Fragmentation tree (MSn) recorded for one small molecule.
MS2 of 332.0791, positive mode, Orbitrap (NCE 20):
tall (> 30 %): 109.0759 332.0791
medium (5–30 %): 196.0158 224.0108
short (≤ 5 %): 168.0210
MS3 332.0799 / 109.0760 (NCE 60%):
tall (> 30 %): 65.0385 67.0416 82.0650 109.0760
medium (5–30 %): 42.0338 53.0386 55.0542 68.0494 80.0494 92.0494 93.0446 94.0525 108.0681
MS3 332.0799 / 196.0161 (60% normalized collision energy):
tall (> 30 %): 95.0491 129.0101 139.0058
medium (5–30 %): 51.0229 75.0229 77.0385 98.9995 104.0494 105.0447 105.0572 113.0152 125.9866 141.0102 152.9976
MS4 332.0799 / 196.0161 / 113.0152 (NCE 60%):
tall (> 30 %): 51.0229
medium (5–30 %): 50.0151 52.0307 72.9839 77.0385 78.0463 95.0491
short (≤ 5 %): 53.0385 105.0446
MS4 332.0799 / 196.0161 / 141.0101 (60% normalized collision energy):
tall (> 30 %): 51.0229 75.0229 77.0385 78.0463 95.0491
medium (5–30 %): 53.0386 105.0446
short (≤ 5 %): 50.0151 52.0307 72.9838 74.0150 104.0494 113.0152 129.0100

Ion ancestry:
C16H15ClN3O3+, minus C10H6ClNO3 gives C6H9N2+
C16H15ClN3O3+, minus C7H8N2O gives C9H7ClNO2+, minus C3HNO2 gives C6H6Cl+
C16H15ClN3O3+, minus C7H8N2O gives C9H7ClNO2+, minus C2HNO gives C7H6ClO+
{"adduct": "[M+H]+", "formula": "C16H14ClN3O3", "smiles": "Cc1ccncc1NC(=O)CN1C(=O)COc2ccc(Cl)cc21"}
